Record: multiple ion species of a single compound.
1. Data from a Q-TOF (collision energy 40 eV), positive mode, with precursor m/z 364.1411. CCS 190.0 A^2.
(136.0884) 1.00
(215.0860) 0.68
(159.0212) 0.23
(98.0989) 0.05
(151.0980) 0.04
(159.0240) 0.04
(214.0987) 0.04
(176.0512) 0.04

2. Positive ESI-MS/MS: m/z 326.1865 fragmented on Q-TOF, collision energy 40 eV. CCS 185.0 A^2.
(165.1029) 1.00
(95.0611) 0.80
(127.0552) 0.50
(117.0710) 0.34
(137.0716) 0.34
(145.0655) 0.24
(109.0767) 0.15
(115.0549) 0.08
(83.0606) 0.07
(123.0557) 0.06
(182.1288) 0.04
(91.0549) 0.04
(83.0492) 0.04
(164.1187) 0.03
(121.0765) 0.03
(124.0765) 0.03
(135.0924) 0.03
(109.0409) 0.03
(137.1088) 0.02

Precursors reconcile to 325.1779 from 364.1411 as [M+K]+, 325.1792 from 326.1865 as [M+H]+.
{"formula": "C19H23N3O2", "fragments": "from the [M+H]+ precursor, 165.1029 C9H13N2O+, 137.0716 C7H9N2O+, 127.0552 C10H7+, 117.0710 C9H9+, 95.0611 C5H7N2+", "smiles": "Cn1cc(C2OCCCC2NC(=O)C2CC2c2ccccc2)cn1", "name": "N-[(2R,3S)-2-(1-methyl-1H-pyrazol-4-yl)oxan-3-yl]-2-phenylcyclopropane-1-carboxamide"}
